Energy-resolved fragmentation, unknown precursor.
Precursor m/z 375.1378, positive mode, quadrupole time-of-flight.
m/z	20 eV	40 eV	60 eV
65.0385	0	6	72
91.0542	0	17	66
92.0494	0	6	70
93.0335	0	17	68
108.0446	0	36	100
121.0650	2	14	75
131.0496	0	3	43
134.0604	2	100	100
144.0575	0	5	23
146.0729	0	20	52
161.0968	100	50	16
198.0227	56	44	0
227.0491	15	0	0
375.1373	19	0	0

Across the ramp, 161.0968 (C11H13O+) is the base peak at the low end and 134.0604 (C8H8NO+) at the high end.
{"adduct": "[M+H]+", "fragments": "198.0227 C8H8NO3S+, 161.0968 C11H13O+, 146.0729 C10H10O+, 144.0575 C10H8O+, 134.0604 C8H8NO+, 131.0496 C9H7O+, 121.0650 C8H9O+, 93.0335 C6H5O+", "formula": "C19H22N2O4S", "smiles": "COc1ccc(C2CCN(S(=O)(=O)c3ccc(NC(C)=O)cc3)C2)cc1"}
